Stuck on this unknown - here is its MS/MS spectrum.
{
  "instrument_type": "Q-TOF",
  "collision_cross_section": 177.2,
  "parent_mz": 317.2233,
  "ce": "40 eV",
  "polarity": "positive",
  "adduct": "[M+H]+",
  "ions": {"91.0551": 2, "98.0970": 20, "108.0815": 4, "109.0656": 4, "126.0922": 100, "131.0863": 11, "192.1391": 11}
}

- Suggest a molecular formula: C19H28N2O2
- SMILES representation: O=C(C1CCCNCC1)N1CCOC(CCc2ccccc2)C1
- Structure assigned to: 4-[2-(2-phenylethyl)morpholine-4-carbonyl]azepane
